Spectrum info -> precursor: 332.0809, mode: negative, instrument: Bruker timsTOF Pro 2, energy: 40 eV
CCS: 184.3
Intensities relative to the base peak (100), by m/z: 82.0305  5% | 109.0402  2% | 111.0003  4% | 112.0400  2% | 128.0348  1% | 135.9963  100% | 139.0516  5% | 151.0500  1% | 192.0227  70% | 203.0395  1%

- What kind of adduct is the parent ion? [M-H]-
- What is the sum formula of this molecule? C16H16ClN3O3
- Give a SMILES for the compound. Cc1nc(CNC(=O)C2CCC(=O)N2)oc1-c1ccc(Cl)cc1
- Best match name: (2R)-N-{[5-(4-chlorophenyl)-4-methyl-1,3-oxazol-2-yl]methyl}-5-oxopyrrolidine-2-carboxamide
